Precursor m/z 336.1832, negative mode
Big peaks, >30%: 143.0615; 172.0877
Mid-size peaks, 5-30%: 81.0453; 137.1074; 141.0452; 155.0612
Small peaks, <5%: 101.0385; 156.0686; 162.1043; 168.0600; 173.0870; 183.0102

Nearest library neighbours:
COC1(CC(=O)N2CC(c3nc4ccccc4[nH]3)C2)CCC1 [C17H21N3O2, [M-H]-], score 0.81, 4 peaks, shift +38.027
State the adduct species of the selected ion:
[M-H]-
Formula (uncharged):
C19H23N5O
Output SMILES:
Cc1c(C(=O)NCc2ccccc2-c2ncc[nH]2)cnn1CC(C)C
MS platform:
Bruker timsTOF Pro 2
Energy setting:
60 eV
CCS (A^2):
187.7
